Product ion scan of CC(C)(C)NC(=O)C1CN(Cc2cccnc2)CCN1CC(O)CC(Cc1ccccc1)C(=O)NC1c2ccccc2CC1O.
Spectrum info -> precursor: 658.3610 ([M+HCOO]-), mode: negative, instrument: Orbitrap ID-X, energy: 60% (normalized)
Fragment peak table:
over 30%:
92.0499 [C6H6N-],119.0608 [C7H7N2-],130.0654 [C9H8N-],275.1868
5 to 30%:
148.0760 [C9H10NO-],155.1181 [C8H15N2O-],162.0917 [C10H12NO-],167.1180 [C9H15N2O-]
